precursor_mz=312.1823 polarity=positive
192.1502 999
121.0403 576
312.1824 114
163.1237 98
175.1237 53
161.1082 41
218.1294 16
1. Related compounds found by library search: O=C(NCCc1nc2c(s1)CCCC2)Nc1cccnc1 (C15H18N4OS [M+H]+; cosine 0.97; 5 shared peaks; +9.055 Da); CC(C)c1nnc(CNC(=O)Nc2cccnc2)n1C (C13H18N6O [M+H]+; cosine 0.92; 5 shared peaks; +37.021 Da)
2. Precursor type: [M+H]+
3. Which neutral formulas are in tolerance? C17H21N5O (+1.3 ppm), C9H25N7O3S (+3.4 ppm), C13H29NO5S (-5.2 ppm), C14H27F2NO2S (+6.3 ppm), C14H31ClNO2P (-9.9 ppm); 21 CHNOPSFCl formulas within 10 ppm
4. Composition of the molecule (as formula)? C17H21N5O
5. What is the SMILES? c1cncc(NC(=O)NCC2CCN(C)C2c2cccnc2)c1
6. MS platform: Bruker timsTOF Pro 2
7. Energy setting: 20 eV
8. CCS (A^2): 176.7
